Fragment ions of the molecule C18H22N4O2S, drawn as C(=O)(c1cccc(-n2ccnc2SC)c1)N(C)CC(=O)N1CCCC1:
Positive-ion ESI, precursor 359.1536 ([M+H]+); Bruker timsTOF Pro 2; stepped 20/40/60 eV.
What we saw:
174.0252 27
175.0321 15
189.0484 23
190.0560 23
217.0435 100
260.0854 13
288.0803 26
359.1542 84
